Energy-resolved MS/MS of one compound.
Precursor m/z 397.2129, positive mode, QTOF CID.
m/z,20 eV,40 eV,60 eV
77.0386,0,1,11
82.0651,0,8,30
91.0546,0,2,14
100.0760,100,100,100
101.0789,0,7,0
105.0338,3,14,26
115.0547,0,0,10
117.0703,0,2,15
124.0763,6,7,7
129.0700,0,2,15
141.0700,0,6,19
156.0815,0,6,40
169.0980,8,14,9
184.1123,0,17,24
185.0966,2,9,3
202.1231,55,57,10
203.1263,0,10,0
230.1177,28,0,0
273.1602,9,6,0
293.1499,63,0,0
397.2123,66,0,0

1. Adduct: [M+H]+
2. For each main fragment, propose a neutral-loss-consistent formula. 293.1499 C15H21N2O4+, 230.1177 C14H16NO2+, 202.1231 C13H16NO+, 184.1123 C13H14N+, 169.0980 C8H13N2O2+, 156.0815 C11H10N+, 141.0700 C11H9+, 129.0700 C10H9+
3. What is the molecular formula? C23H28N2O4
4. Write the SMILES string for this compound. COc1ccc(OCCNC(=O)N2CCCC3OC(c4ccccc4)CC32)cc1
